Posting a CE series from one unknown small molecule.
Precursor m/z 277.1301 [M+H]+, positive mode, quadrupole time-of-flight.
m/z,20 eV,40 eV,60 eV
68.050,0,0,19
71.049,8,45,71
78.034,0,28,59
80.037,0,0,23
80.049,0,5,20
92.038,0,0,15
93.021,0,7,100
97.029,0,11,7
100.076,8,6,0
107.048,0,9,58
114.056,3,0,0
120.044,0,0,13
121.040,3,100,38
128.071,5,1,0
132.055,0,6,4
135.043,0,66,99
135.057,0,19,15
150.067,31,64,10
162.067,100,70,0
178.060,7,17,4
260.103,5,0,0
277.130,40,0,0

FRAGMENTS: 178.060 C8H8N3O2+; 162.067 C8H8N3O+; 150.067 C7H8N3O+; 135.057 C7H7N2O+; 121.040 C6H5N2O+; 92.038 C5H4N2+; 80.049 C5H6N+; 80.037 C4H4N2+
FORMULA: C13H16N4O3
SMILES: COc1cnccc1-c1noc(C2OCCC2CN)n1
NAME: 1-[(2S,3S)-2-[3-(3-methoxypyridin-4-yl)-1,2,4-oxadiazol-5-yl]oxolan-3-yl]methanamine
